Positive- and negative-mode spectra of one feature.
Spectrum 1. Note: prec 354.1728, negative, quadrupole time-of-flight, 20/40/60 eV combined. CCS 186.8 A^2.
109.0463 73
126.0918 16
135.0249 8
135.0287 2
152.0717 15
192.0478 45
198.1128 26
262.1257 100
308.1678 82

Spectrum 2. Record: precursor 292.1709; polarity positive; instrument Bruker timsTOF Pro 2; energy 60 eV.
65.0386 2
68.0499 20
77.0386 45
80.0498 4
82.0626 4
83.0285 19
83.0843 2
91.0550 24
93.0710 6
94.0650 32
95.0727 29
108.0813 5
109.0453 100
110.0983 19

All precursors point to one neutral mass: 309.1746 from 354.1728 as [M+HCOO]-; 309.1742 from 292.1709 as [M+H-H2O]+.
- What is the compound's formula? C17H24FNO3
- Assigned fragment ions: from the [M+HCOO]- precursor, 308.1678 C17H23FNO3-, 262.1257 C15H17FNO2-, 198.1128 C10H16NO3-, 126.0918 C7H12NO-, 109.0463 C7H6F-
- Give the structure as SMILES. CCOC1CC(O)(CNC(=O)Cc2cccc(F)c2)C1(C)C
